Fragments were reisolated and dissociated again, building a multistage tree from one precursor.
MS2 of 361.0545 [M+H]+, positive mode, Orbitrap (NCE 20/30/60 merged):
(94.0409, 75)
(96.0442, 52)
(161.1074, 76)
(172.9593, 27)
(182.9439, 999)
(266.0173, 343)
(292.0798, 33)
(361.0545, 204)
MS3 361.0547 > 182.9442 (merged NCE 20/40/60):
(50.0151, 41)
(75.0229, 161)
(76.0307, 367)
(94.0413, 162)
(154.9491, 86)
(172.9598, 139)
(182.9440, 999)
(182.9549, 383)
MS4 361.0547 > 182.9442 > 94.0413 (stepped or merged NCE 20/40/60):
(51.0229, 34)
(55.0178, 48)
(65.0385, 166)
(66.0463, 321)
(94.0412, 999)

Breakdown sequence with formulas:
C17H18BrN2O2+ -(C10H14N2O)-> C7H4BrO+
1. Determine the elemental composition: C17H17BrN2O2
2. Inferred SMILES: O=C(c1ccccc1Br)N1CCC(COc2ccccn2)C1
